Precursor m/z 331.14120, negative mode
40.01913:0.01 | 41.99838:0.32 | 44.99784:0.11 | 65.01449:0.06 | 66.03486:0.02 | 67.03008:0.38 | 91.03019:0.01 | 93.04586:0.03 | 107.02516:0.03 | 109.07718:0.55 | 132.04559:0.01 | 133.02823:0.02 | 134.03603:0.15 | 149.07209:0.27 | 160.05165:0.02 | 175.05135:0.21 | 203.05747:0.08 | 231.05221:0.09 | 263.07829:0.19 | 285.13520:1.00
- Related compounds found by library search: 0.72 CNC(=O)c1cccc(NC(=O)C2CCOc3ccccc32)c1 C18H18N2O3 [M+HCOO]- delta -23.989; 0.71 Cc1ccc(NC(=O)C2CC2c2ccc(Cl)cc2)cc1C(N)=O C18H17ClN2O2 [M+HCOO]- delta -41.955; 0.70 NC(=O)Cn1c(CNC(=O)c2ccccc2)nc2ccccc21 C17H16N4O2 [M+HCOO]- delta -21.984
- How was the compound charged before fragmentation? [M+HCOO]-
- Molecular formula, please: C15H18N4O2
- Connectivity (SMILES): Cc1ccc(C(N)=O)cc1NC(=O)c1cnn(C(C)C)c1
- MS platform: Orbitrap ID-X, MSn scans merged into one pseudo-MS2
- CE: NCE 15/20/40/60 merged
